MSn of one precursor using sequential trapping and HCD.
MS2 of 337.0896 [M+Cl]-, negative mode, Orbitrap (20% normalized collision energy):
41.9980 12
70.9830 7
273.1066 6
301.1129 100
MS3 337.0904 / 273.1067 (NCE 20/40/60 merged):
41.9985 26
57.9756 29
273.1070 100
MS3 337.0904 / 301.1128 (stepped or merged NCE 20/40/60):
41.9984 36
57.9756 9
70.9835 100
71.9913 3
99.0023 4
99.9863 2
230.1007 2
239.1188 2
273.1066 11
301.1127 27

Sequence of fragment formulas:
C15H18ClN4OS-, minus ClH gives C15H17N4OS-
{"formula": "C15H18N4OS", "smiles": "Cc1ccc(C)c(C2CCCN2C(=O)Nc2cnns2)c1"}
